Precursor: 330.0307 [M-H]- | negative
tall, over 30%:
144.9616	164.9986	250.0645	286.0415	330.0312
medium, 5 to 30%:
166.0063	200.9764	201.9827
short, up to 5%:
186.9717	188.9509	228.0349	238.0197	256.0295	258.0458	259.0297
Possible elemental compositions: C14H15Cl2NO4 (+0.5 ppm), C11H11F2N5OS2 (+2.0 ppm), C16H8F3N3S (-3.4 ppm), C18H6FN3O3 (-4.1 ppm), C16H11FNO4P (-9.1 ppm); 89 CHNOPSFCl formulas within 10 ppm
Elemental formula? C14H15Cl2NO4
SMILES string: O=C(O)CN(C(=O)c1cc(Cl)cc(Cl)c1)C1CCOCC1
Instrument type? Bruker timsTOF Pro 2
Energy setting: stepped 20/40/60 eV
CCS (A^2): 176.3
